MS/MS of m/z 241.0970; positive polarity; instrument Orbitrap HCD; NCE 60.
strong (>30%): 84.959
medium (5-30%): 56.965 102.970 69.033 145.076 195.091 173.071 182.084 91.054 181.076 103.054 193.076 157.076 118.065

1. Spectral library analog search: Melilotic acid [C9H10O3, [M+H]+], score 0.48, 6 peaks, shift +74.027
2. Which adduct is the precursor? [M+H-H2O]+
3. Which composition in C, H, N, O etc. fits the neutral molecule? C14H14N2O3
4. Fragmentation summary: 195.091 C13H11N2+, 182.084 C12H10N2+, 173.071 C10H9N2O+, 145.076 C9H9N2+, 69.033 C4H5O+
5. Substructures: carboxylic acid; benzene ring; imidazole
6. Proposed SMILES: O=C(O)C1CCOC1c1nccn1-c1ccccc1
